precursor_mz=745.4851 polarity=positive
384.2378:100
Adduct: [2M+Na]+
Formula: C19H31N5O2
Rdbe: 7
Instrument: Bruker timsTOF Pro 2
Collision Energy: 40 eV
Ccs: 281.0
